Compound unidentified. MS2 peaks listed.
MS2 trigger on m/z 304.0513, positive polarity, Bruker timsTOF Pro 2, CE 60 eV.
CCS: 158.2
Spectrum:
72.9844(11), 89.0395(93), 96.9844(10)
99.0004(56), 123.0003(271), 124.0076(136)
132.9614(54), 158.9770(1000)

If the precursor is [M+H]+, then M = 304.0513 - 1.0073 = 303.0440 Da.
formula_candidates=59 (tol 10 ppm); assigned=C13H15Cl2NO3; error=+3.7 ppm; rdbe=6
Peak-by-peak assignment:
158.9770 C7H5Cl2+, loss of C6H11NO3
124.0076 C7H5Cl+, loss of C6H11ClNO3
123.0003 C7H4Cl+, loss of C6H12ClNO3
89.0395 C7H5+, loss of C6H11Cl2NO3
We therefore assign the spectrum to c1cc(Cl)c(CN2CCCC(O)(C(=O)O)C2)c(Cl)c1, a compound of formula C13H15Cl2NO3.
